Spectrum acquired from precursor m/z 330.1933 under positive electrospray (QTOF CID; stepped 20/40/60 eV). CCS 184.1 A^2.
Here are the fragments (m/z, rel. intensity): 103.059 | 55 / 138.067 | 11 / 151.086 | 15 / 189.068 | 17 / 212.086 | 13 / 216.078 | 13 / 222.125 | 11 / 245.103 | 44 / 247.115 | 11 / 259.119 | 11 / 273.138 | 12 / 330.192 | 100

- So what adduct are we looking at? [M+H]+
- Exact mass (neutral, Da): 329.1852
- Give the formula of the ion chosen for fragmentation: C17H24N5O2+
- Formula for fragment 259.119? C13H15N4O2+
- To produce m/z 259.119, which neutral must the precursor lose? C4H9N
- Molecular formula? C17H23N5O2
- Index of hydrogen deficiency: 9
- Predicted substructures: methoxy, tertiary amine, aniline nitrogen, benzene ring, piperazine, pyrimidine
- Can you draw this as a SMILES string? COc1ccc(Nc2cc(N3CCN(C)CC3)ncn2)c(OC)c1
